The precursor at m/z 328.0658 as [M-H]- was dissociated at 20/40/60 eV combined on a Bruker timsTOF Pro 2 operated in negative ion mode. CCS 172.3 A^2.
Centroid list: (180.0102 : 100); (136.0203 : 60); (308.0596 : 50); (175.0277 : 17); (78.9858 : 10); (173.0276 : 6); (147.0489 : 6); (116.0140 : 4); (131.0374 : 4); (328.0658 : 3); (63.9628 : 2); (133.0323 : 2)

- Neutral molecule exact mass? 329.0733
- Elemental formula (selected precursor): C14H15FNO5S-
- Can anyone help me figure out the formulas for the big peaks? 308.0596 C14H14NO5S-, 180.0102 C8H3FNO3-, 175.0277 C9H5NO3-, 136.0203 C7H3FNO-, 78.9858 CH3O2S-
- Annotation, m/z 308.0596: C14H14NO5S-
- Observed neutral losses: FH (hydrogen fluoride) to 308.0596
- What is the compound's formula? C14H16FNO5S
- Equivalents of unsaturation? 7
- Does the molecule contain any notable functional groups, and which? carboxylic acid, amide, sulfone, benzene ring, aryl fluoride
- Suggested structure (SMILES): O=C(CS(=O)(=O)C1CCCC1)Nc1cc(C(=O)O)ccc1F
